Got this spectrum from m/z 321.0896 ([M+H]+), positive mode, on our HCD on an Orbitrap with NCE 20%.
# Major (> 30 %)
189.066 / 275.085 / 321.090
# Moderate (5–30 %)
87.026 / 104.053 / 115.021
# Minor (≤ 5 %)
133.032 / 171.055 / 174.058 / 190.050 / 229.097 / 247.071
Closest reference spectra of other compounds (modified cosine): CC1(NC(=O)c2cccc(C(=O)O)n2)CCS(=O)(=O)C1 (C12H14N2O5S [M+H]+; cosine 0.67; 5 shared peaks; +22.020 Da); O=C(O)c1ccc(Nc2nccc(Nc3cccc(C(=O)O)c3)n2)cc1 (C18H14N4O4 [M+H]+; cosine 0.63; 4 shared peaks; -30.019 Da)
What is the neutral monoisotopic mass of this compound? 320.0831
Top-ranked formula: C15H16N2O4S
Deduced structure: c1ccc2c(c1)C(=O)N(CC1NC(C(=O)O)C(C)(C)S1)C2=O
